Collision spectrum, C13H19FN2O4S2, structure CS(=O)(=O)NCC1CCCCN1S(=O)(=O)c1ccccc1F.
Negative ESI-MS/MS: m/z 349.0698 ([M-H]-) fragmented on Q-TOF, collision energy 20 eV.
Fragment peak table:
strong (>30%): 349.069 329.064 251.085
medium (5-30%): 217.135 158.994
weak (<5%): 265.100 141.003
CCS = 182.1
